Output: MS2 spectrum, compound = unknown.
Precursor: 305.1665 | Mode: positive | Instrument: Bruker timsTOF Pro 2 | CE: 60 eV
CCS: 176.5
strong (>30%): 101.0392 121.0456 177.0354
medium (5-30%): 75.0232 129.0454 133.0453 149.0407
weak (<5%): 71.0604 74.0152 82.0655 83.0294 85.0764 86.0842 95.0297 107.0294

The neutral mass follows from [M+H]+ as 305.1665 - 1.0073 = 304.1592 Da.
23 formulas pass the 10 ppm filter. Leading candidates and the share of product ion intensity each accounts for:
C17H21FN2O2 +1.7 ppm, 100%
C14H22F2N2O3 -2.1 ppm, 88%
C20H20N2O +5.5 ppm, 67%
C17H24N2OS -5.6 ppm, 73%
Selected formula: C17H21FN2O2 (error +1.7 ppm, RDBE 8).
Fragments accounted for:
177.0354 C10H6FO2+, loss of C7H16N2
149.0407 C9H6FO+, loss of C8H16N2O
133.0453 C9H6F+, loss of C8H16N2O2
121.0456 C8H6F+, loss of C9H16N2O2
86.0842 C4H10N2+, loss of C13H12FO2
82.0655 C5H8N+, loss of C12H14FNO2
Each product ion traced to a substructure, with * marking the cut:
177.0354 *C(=O)c1oc2c(F)cccc2c1C
149.0407 *c1oc2c(F)cccc2c1C
82.0655 *C1CN(*)CC1C
This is 1-(7-fluoro-3-methyl-1-benzofuran-2-carbonyl)-N,N,4-trimethylpyrrolidin-3-amine (C17H21FN2O2): Cc1c(C(=O)N2CC(C)C(N(C)C)C2)oc2c(F)cccc12
